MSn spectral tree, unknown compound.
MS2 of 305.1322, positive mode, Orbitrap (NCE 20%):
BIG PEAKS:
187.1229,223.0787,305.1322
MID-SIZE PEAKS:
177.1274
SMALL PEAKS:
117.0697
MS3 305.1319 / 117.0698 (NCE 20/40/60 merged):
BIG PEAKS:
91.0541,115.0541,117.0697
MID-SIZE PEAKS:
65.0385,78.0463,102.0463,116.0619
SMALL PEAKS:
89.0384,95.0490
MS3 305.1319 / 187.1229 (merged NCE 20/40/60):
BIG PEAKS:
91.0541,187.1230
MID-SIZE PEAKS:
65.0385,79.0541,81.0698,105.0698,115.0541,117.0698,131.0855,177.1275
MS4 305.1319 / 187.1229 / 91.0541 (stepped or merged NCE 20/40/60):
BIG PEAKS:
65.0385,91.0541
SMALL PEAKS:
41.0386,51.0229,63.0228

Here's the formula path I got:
C16H21N2O2S+, minus C7H12N2O2S gives C9H9+
Adduct	[M+H]+
Formula	C16H20N2O2S
Smiles	Cc1ccn(S(=O)(=O)c2ccc(C3CCCCC3)cc2)n1
